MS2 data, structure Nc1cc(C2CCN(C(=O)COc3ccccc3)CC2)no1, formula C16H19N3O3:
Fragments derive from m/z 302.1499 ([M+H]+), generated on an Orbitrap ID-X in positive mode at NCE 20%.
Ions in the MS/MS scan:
84.081 <16>; 96.081 <10>; 106.065 <9>; 107.049 <48>; 150.079 <7>; 151.087 <45>; 163.087 <8>; 164.070 <11>; 168.113 <49>; 180.113 <12>; 190.123 <25>; 218.118 <20>; 257.128 <15>; 274.155 <100>; 285.123 <6>; 302.150 <59>
